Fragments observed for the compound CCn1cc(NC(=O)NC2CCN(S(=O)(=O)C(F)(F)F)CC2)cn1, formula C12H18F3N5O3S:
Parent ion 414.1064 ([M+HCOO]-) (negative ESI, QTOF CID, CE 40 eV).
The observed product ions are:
132.9572(2)
181.0452(6)
200.9932(2)
231.0421(100)
